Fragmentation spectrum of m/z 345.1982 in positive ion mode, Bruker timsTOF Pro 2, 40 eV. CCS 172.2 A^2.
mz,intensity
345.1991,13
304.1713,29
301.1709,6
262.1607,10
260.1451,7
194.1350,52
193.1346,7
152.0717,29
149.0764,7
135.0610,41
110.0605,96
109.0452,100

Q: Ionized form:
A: [M+H]+
Q: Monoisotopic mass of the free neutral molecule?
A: 344.1900
Q: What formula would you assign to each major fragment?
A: 194.1350 C12H17FN+; 152.0717 C8H10NO2+; 135.0610 C9H8F+; 110.0605 C6H8NO+; 109.0452 C7H6F+
Q: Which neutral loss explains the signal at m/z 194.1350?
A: C8H9NO2
Q: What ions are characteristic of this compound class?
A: 109.0452 = fluorobenzyl
Q: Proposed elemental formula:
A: C20H25FN2O2
Q: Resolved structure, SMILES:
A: Cc1noc(C)c1CCC(=O)N1CCCCC1Cc1ccc(F)cc1
